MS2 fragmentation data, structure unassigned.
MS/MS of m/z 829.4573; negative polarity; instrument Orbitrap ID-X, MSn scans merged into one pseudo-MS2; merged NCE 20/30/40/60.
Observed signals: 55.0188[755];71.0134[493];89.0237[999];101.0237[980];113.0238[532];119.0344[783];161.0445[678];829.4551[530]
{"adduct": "[M+HCOO]-", "neutral_mass": "784.4609", "precursor_ion": "C42H69O16-", "fragments": "161.0445 C6H9O5-, 119.0344 C4H7O4-, 101.0237 C4H5O3-, 89.0237 C3H5O3-, 55.0188 C3H3O-", "diagnostic_ions": "113.0238 = hexuronic-acid or hexose ring fragment", "formula": "C41H68O14", "rdbe": "8", "class": "Steroids and steroid derivatives / Steroidal glycosides", "groups": "alcohol, glycoside, steroid-type tetracycle", "name": "Astragaloside IV", "smiles": "CC(C)(O)C1CCC(C)(C2C(O)CC3(C)C4CC(OC5OC(CO)C(O)C(O)C5O)C5C(C)(C)C(OC6OCC(O)C(O)C6O)CCC56CC46CCC23C)O1", "reported_from": "Astragalus mongholicus, Astragalus membranaceus, Astragalus pterocephalus and 27 more"}
